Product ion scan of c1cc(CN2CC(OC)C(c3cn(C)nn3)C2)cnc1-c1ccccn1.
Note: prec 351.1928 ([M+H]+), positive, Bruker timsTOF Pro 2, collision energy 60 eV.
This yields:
MAJOR [>30%]: 141.058	142.066	169.077 [C11H9N2+]	170.084 [C11H10N2+]. MODERATE [5-30%]: 115.055	116.052 [C8H6N+]	117.058 [C8H7N+]	144.082	156.069 [C10H8N2+]	157.077 [C10H9N2+]	168.069 [C11H8N2+]	171.092 [C11H11N2+]. MINOR [<5%]: 78.035 [C5H4N+]	92.050 [C6H6N+]	93.057 [C6H7N+]	94.065 [C6H8N+]	111.068	130.065	135.093 [C8H11N2+]	140.050 [C10H6N+].
